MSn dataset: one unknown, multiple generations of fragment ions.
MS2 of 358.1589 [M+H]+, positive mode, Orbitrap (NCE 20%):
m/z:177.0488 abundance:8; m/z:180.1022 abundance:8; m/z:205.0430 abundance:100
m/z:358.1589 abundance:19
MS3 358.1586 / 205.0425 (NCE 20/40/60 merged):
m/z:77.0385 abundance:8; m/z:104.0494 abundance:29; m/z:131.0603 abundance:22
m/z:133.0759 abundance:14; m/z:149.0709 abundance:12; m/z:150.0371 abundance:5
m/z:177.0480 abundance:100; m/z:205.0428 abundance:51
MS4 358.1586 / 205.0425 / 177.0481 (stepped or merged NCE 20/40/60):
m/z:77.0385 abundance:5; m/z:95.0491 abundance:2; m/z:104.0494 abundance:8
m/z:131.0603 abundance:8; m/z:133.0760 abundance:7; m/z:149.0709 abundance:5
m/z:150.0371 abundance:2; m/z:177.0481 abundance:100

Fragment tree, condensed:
C19H24N3O2S+, minus C9H15NO gives C10H9N2OS+, minus CO gives C9H9N2S+
Formula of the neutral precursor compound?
C19H23N3O2S
Annotation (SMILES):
COCCn1c(C)cc(C(=O)CSc2nc(C)cc(C)c2C#N)c1C
